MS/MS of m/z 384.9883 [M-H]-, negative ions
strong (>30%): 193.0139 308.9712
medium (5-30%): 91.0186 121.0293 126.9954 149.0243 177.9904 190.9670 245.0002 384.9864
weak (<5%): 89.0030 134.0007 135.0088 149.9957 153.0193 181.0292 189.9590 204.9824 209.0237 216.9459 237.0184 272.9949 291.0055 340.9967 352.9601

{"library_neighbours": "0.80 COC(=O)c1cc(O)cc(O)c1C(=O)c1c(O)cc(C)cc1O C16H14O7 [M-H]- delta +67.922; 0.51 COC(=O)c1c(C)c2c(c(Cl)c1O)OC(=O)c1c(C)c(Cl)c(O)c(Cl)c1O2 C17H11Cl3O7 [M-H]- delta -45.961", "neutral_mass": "385.9960", "candidate_formulas": "C16H12Cl2O7 (-1.1 ppm), C15H3F5N2O5 (-1.6 ppm), C10H9F2N2O10P (-1.8 ppm), C12H4F2N4O9 (+2.4 ppm); 111 CHNOPSFCl formulas within 5 ppm", "formula": "C16H12Cl2O7", "fragments": "308.9712 C14H7Cl2O4-; 190.9670 C7H5Cl2O2-; 149.0243 C8H5O3-; 121.0293 C7H5O2-; 91.0186 C6H3O-", "class": "Benzophenones", "name": "2-(3,5-dichloro-2-hydroxy-6-methoxy-4-methylbenzoyl)-3,5-dihydroxybenzoic acid", "smiles": "COc1c(Cl)c(C)c(Cl)c(O)c1C(=O)c1c(O)cc(O)cc1C(=O)O", "instrument": "Orbitrap ID-X", "collision_energy": "merged NCE 20/30/60"}
